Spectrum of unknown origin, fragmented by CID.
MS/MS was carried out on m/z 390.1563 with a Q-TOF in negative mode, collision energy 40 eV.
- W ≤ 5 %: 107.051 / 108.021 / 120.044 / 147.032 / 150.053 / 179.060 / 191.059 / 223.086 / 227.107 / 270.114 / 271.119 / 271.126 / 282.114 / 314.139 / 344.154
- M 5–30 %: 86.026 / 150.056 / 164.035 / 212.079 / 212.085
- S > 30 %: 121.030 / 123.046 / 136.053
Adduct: [M+HCOO]-
Formula: C19H23NO5
Smiles: COc1cc(CNC(=O)C(C)(O)CO)ccc1OCc1ccccc1
